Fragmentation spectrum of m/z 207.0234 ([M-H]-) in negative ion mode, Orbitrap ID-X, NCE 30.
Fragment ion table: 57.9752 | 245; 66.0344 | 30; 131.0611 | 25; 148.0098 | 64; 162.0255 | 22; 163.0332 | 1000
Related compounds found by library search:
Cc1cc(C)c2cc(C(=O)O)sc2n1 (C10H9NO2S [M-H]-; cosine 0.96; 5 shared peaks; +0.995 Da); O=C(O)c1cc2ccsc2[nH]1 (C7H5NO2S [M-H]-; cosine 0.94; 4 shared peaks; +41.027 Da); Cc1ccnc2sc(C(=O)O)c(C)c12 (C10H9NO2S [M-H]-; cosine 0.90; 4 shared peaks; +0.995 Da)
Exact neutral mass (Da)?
208.0306
Candidate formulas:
C9H8N2O2S (+0.1 ppm), C8H10ClFO3 (+2.0 ppm), C9H5F5 (-2.2 ppm); 5 CHNOPSFCl formulas within 5 ppm
Which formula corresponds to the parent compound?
C9H8N2O2S
Peak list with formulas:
163.0332 C8H7N2S-, 148.0098 C7H4N2S-
Compound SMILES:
Cc1ncsc1-c1c[nH]cc1C(=O)O
So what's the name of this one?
4-(4-methyl-1,3-thiazol-5-yl)-1H-pyrrole-3-carboxylic acid
